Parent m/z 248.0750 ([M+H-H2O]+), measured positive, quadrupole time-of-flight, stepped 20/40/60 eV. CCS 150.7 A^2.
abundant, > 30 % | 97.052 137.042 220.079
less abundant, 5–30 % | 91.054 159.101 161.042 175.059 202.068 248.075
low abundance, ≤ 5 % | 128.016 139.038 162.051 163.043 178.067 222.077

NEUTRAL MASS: 265.0773
CANDIDATE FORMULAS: C8H10F3N5O2 (-1.4 ppm), C13H15NO3S (+3.9 ppm), C5H11F4N5O3 (-5.7 ppm), C6H15F3N3O3P (-7.6 ppm); 22 CHNOPSFCl formulas within 10 ppm
FORMULA: C13H15NO3S
PRECURSOR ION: C13H14NO2S+
FRAGMENTS: 220.079 C12H14NOS+; 137.042 C8H9S+; 97.052 C5H7NO+
NAME: 1-{2-[(2-methylphenyl)sulfanyl]acetamido}cyclopropane-1-carboxylic acid
SMILES: Cc1ccccc1SCC(=O)NC1(C(=O)O)CC1
